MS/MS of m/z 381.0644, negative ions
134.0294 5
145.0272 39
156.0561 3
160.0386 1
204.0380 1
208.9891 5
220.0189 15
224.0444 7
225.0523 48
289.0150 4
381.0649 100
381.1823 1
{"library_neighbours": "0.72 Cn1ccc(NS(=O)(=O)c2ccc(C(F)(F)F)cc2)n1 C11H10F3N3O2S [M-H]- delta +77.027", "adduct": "[M-H]-", "formula": "C16H13F3N4O2S", "precursor_ion": "C16H12F3N4O2S-", "smiles": "O=S(=O)(Nc1ccn(Cc2ccccn2)n1)c1ccccc1C(F)(F)F", "instrument": "Bruker timsTOF Pro 2", "collision_energy": "20/40/60 eV combined", "ccs": "179.7"}
